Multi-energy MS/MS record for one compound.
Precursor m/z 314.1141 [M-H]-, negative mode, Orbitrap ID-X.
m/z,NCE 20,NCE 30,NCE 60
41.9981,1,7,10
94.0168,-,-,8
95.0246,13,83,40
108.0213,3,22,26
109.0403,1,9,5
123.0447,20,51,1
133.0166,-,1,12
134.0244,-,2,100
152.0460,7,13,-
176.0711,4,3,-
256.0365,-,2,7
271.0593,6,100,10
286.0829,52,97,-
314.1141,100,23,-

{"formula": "C16H17N3O4", "smiles": "COc1ccc2c(c1)C(NC(=O)c1cnc(OC)nc1)CCO2", "name": "2-methoxy-N-[(4S)-6-methoxy-3,4-dihydro-2H-1-benzopyran-4-yl]pyrimidine-5-carboxamide"}
